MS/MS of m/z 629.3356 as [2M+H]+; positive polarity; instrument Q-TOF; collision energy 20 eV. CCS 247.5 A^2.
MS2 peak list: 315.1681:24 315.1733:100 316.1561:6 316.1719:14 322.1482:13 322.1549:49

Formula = C18H22N2O3
Rdbe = 9
